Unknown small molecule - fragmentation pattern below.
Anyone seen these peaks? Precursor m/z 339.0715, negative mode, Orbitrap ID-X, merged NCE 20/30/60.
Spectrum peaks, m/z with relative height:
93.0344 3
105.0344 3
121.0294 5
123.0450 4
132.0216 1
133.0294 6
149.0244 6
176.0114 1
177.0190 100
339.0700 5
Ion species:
[M-H]-
Which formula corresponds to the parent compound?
C15H16O9
Name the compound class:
Coumarins and derivatives / Coumarin glycosides
Which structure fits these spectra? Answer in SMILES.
c1(OC2OC(CO)C(O)C(O)C2O)c(O)ccc2ccc(=O)oc12
Compound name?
Daphnetin-8-glucoside
Which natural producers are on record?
Rhododendron lepidotum, Daphne oleoides and 9 more
